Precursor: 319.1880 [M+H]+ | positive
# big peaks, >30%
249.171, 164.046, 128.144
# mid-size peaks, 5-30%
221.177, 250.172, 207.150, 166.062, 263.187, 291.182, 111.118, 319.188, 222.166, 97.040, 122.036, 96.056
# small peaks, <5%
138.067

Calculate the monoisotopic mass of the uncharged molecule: 318.1804
Formulas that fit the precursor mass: C17H25F3O2 (+0.2 ppm), C15H22N6O2 (+0.9 ppm), C14H27ClN4O2 (-4.8 ppm), C14H26N2O6 (+5.1 ppm), C13H21F3N6 (+8.6 ppm); 24 CHNOPSFCl formulas within 10 ppm
Elemental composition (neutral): C15H22N6O2
Key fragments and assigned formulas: 138.067 C6H8N3O+, 128.144 C8H18N+, 122.036 C5H4N3O+, 111.118 C8H15+, 97.040 C4H5N2O+
Structural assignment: Cc1nc(Cn2cc(C(=O)NCCC3CCCCC3)nn2)no1
MS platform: Bruker timsTOF Pro 2
Collision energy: 20 eV
Collision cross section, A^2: 186.0
